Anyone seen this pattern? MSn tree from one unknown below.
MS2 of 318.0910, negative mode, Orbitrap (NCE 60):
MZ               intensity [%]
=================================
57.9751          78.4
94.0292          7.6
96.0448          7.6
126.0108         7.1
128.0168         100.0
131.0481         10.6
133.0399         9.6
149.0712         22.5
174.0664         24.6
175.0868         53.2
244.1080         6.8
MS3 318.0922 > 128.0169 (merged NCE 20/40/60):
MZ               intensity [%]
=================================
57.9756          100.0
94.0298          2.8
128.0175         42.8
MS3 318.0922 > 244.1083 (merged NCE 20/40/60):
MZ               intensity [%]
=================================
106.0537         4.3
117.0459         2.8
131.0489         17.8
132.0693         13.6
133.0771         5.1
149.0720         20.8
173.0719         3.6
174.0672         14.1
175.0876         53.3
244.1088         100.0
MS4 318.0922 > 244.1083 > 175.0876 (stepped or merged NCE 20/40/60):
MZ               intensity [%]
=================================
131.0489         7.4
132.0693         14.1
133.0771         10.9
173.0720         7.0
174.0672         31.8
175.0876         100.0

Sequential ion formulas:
C15H16N3O3S- -(C10H10N2O2)-> C5H6NOS-
- Ionization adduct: [M-H]-
- Determine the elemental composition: C15H17N3O3S
- Which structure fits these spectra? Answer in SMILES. CC(=O)Nc1ccc(NC(=O)CSc2nc(C)c(C)o2)cc1
- Title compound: N-[4-(acetylamino)phenyl]-2-[(4,5-dimethyl-1,3-oxazol-2-yl)sulfanyl]acetamide
